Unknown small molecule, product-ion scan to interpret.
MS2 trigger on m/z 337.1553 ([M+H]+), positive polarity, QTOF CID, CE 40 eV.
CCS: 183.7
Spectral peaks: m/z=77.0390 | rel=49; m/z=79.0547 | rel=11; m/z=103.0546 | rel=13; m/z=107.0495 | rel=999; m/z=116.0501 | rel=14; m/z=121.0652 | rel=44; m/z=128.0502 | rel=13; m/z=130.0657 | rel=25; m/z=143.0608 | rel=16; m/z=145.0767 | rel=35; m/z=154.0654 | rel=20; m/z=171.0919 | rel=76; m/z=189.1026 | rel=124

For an [M+H]+ ion, the uncharged species has mass 337.1553 - 1.0073 = 336.1480 Da.
Only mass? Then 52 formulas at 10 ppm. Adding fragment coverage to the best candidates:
C13H20N8OS -0.2 ppm, 100%
C17H21FN2O4 -1.5 ppm, 100%
C20H20N2O3 +1.9 ppm, 100%
C15H21ClN6O +4.4 ppm, 100%
C14H21N6O2P +4.9 ppm, 100%
Rather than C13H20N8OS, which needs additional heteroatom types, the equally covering C20H20N2O3 is selected (+1.9 ppm, RDBE 12).
Subformula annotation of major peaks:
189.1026 C11H13N2O+, loss of C9H8O2
171.0919 C11H11N2+, loss of C9H10O3
145.0767 C9H9N2+, loss of C11H12O3
121.0652 C8H9O+, loss of C12H12N2O2
107.0495 C7H7O+, loss of C13H14N2O2; hydroxybenzyl
77.0390 C6H5+, loss of C14H16N2O3; phenyl
Q: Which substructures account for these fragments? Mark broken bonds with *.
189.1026 *N1CCOC(c2cccc(C#N)c2)C1
121.0652 *CCc1ccc(O)cc1
107.0495 *Cc1ccc(O)cc1
Compound: N#Cc1cccc(C2CN(C(=O)CCc3ccc(O)cc3)CCO2)c1; Formula: C20H20N2O3
